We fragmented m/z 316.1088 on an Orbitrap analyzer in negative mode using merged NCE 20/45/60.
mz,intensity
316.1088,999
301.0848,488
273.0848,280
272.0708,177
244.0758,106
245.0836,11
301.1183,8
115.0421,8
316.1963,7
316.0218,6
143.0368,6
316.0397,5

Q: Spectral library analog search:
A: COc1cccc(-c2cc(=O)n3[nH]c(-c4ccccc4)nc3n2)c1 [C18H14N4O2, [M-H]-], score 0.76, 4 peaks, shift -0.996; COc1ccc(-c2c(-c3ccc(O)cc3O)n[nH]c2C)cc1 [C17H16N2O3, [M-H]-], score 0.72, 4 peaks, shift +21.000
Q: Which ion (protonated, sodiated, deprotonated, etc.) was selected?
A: [M-H]-
Q: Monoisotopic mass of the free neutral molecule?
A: 317.1164
Q: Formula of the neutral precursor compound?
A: C19H15N3O2
Q: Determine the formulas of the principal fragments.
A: 301.0848 C18H11N3O2-
Q: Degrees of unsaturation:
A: 14
Q: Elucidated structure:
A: COc1cccc(-c2cc3nc(-c4ccccc4)cc(=O)n3[nH]2)c1
